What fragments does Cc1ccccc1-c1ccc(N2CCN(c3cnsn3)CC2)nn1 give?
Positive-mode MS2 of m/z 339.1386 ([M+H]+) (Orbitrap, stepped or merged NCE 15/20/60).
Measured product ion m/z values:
mass         I
339.1382     1.00
212.1181     0.13
44.0494      0.05
128.0274     0.05
154.0648     0.04
169.0758     0.04
144.0805     0.04
140.0274     0.03
